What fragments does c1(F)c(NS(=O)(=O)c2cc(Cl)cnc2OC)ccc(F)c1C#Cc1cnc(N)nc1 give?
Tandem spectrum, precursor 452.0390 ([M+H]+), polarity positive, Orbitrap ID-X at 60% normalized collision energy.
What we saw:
246.0714 [100]  245.0636 [13] [C12H7F2N4+]  226.0652 [3]  225.0571 [4] [C12H6FN4+]  219.0605 [46]  199.0538 [5]  198.0462 [3]  192.0494 [5]  177.0384 [4]  142.0049 [3]
